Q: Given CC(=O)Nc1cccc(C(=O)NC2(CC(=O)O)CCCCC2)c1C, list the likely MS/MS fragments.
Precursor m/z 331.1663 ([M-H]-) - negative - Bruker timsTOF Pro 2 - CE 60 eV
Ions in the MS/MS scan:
peak_mz <- c(106.066, 130.065, 148.076, 149.070, 173.069, 173.073)
RelativeIntensity <- c(1.00, 0.10, 0.35, 0.13, 0.26, 0.08)
annotation <- c("C7H8N-", "C9H8N-", "C9H10NO-", NA, NA, "C10H9N2O-")
CCS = 186.7
